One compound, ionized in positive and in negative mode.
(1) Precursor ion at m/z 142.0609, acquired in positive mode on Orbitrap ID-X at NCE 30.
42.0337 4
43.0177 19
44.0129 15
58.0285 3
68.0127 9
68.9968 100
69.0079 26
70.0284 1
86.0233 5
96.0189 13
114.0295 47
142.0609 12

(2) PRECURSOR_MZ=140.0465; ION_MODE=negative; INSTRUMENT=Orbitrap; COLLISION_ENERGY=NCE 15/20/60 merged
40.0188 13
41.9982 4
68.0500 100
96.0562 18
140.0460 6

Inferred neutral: 141.0536 from 142.0609 as [M+H]+; 141.0538 from 140.0465 as [M-H]-
Formula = C5H7N3O2
Fragments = from the [M-H]- precursor, 96.0562 C4H6N3-
Smiles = n1(CC)nncc1C(=O)O
Name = 1-ETHYL-1H-1,2,3-TRIAZOLE-5-CARBOXYLIC ACID
